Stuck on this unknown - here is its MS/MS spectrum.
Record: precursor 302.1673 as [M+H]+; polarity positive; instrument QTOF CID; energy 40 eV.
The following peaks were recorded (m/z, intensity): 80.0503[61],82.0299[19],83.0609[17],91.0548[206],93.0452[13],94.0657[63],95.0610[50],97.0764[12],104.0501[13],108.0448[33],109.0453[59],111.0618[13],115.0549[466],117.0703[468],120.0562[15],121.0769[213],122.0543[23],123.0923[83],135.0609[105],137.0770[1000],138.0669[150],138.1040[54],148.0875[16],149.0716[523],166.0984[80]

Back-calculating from [M+H]+, 302.1673 - 1.0073 yields a neutral mass of 301.1600 Da.
The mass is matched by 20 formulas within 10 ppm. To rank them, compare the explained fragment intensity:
C17H20FN3O +3.3 ppm, 99%
C14H21F2N3O2 -0.5 ppm, 88%
C14H24FN3OS -7.9 ppm, 87%
C10H17F2N9 +8.4 ppm, 78%
C7H18F3N9O +4.6 ppm, 74%
Top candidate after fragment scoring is C17H20FN3O at +3.3 ppm with RDBE 9.
Peak-by-peak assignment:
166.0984 C8H12N3O+, loss of C9H9F
149.0716 C8H9N2O+, loss of C9H12FN
138.0669 C6H8N3O+, loss of C11H13F
137.0770 C9H10F+, loss of C8H11N3O
135.0609 C9H8F+, loss of C8H13N3O
117.0703 C9H9+, loss of C8H12FN3O
109.0453 C7H6F+, loss of C10H15N3O; fluorobenzyl
Product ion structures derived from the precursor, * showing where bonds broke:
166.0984 *NC(=O)c1cn(C)nc1C1CC1
149.0716 *C(=O)c1cn(C)nc1C1CC1
137.0770 *C(C)c1ccc(C)c(F)c1
135.0609 *C(C)c1ccc(C)c(F)c1
Compound: C(=O)(NC(C)c1ccc(C)c(F)c1)c1cn(C)nc1C1CC1; Formula: C17H20FN3O
